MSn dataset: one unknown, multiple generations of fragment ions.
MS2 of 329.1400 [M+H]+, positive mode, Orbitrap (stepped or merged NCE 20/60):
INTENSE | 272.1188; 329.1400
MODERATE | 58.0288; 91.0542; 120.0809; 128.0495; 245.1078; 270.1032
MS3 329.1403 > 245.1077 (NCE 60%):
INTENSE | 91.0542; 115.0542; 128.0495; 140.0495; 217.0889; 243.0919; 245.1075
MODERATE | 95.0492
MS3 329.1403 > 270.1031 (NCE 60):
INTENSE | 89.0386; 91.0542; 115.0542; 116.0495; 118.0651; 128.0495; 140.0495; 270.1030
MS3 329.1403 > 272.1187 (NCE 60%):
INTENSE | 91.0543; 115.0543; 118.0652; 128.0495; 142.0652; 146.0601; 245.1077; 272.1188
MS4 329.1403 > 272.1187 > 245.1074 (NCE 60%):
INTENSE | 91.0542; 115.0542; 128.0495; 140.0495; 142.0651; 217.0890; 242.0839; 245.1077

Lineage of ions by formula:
C20H17N4O+ -(C2H5NO)-> C18H12N3+
C20H17N4O+ -(C2H3NO)-> C18H14N3+ -(CHN)-> C17H13N2+
{"formula": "C20H16N4O", "smiles": "CNC(=O)c1ccc(-c2cnc3cnc(-c4ccccc4)cn23)cc1", "name": "AZ32"}
